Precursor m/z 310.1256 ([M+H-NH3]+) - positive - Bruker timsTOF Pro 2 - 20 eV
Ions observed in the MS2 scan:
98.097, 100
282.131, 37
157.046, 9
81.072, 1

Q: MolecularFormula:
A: C16H20F2N2O3
Q: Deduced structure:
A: NC(=O)C1(NC(=O)Cc2ccc(OC(F)F)cc2)CCCCC1
